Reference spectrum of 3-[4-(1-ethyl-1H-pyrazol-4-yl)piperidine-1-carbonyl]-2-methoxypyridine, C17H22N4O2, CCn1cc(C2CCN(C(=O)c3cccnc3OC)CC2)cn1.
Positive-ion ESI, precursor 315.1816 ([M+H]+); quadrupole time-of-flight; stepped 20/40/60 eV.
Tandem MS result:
{"peak_mz": [78.034, 80.050, 106.029, 108.045, 136.040, 315.182], "ab": [15, 6, 3, 4, 100, 35]}
